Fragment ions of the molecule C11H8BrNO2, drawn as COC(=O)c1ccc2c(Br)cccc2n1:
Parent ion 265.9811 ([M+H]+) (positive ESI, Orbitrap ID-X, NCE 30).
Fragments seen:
223.9704 <100>(C9H7BrNO+) 251.9651 <16>(C10H7BrNO2+) 265.9809 <7>(C11H9BrNO2+) 139.0552 <6> 205.9601 <4>(C9H5BrN+)
